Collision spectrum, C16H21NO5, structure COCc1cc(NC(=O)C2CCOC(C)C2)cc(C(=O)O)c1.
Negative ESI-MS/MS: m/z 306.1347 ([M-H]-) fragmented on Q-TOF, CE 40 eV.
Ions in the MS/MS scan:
high (> 30 %): 142.087, 136.077, 262.146. mid (5–30 %): 98.061, 230.119, 106.067, 112.076. low (≤ 5 %): 104.051.
Ion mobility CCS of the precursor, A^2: 182.8
